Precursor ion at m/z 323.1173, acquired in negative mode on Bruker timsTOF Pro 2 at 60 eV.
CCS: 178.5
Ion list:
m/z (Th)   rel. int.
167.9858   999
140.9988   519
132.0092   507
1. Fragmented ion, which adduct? [M-H]-
2. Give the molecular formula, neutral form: C16H21ClN2O3
3. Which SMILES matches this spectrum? COc1ccc(Cl)cc1NC(=O)C(NC(C)=O)C1CCCC1
